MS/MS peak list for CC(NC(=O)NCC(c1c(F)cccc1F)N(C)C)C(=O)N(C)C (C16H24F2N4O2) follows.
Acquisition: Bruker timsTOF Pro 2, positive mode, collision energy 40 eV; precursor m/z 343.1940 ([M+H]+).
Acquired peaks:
72.0448 : 14%
95.0860 : 9%
112.1124 : 7%
116.1064 : 5%
117.1028 : 4%
127.0367 : 4%
134.0403 : 4%
139.0357 : 28%
143.0818 : 6%
154.0469 : 6%
156.0625 : 18%
164.0310 : 31%
182.0417 : 100%
184.0940 : 16%
209.1284 : 6%
227.0989 : 35%
Collision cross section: 178.3
